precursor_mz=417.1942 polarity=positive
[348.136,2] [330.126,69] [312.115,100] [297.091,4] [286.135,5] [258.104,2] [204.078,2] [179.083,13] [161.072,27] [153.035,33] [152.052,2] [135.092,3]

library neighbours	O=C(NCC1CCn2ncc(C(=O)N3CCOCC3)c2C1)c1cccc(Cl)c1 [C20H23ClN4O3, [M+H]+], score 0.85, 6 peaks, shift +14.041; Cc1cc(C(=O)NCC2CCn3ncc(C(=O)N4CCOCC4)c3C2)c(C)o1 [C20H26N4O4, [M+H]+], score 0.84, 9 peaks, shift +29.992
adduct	[M+H]+
neutral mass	416.1860
candidate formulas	C21H25FN4O4 (+2.3 ppm), C16H23F3N8O2 (-6.4 ppm), C16H28N6O5S (+6.6 ppm), C12H33N8O2PS2 (-8.7 ppm); 133 CHNOPSFCl formulas within 10 ppm
formula	C21H25FN4O4
precursor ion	C21H26FN4O4+
fragments	330.126 C17H17FN3O3+; 312.115 C17H15FN3O2+; 153.035 C8H6FO2+
neutral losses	C4H9NO (morpholine) to 330.126
smiles	COc1cccc(F)c1C(=O)NCC1CCn2ncc(C(=O)N3CCOCC3)c2C1
name	2-fluoro-6-methoxy-N-{[3-(morpholine-4-carbonyl)-4H,5H,6H,7H-pyrazolo[1,5-a]pyridin-5-yl]methyl}benzamide
instrument	Bruker timsTOF Pro 2
collision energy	40 eV
ccs	195.9
